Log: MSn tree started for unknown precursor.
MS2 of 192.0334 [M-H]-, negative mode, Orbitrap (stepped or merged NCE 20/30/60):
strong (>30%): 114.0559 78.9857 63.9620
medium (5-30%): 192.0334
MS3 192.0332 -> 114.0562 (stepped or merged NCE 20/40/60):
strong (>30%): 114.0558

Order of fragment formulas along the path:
C6H10NO4S- -(CH2O2S)-> C5H8NO2-
Which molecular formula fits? C6H11NO4S. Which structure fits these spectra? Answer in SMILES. C(=O)(O)C1CCCN1S(C)(=O)=O. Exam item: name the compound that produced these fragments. 1-(methylsulfonyl)pyrrolidine-2-carboxylic acid.
